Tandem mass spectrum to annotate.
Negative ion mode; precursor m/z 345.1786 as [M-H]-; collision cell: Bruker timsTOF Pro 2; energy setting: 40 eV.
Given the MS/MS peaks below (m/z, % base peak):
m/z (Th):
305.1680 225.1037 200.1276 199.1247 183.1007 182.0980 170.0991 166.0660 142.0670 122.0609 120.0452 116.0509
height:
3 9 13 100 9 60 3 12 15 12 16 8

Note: [M-H]- assumed; M = 345.1786 + 1.0073 = 346.1859 Da.
39 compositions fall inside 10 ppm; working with C20H24F2N2O (+0.6 ppm; RDBE 9).
Going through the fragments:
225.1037 C14H13N2O-, loss of C6H10F2
182.0980 C13H12N-, loss of C7H11F2NO
166.0660 C12H8N-, loss of C8H15F2NO
142.0670 C7H9FNO-, loss of C13H14FN
122.0609 C7H8NO-, loss of C13H15F2N
120.0452 C7H6NO-, loss of C13H17F2N
116.0509 C8H6N-, loss of C12H17F2NO
Interpreted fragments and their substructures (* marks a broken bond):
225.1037 *C(=O)N1CCCCC1c1cc2ccccc2[nH]1
182.0980 *CCCCC(*)c1cc2ccccc2[nH]1
116.0509 *c1cc2ccccc2[nH]1
These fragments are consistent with 2-[1-(3,3-difluorocyclohexanecarbonyl)piperidin-2-yl]-1H-indole, C20H24F2N2O (O=C(C1CCCC(F)(F)C1)N1CCCCC1c1cc2ccccc2[nH]1).
